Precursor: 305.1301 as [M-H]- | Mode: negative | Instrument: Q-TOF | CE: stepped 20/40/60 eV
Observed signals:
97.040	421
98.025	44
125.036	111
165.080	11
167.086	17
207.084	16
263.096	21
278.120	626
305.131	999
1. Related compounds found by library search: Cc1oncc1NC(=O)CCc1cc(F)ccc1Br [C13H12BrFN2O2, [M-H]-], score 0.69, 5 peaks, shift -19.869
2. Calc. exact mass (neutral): 306.1368
3. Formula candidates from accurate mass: C19H18N2O2 (+1.8 ppm), C16H19FN2O3 (-1.9 ppm), C7H21F2N6O3P (-2.3 ppm), C18H23ClO2 (-4.2 ppm), C15H24ClFO3 (-7.9 ppm); 33 CHNOPSFCl formulas within 10 ppm
4. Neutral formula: C19H18N2O2
5. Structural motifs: amide; benzene ring
6. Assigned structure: Cc1oncc1NC(=O)CC(c1ccccc1)c1ccccc1
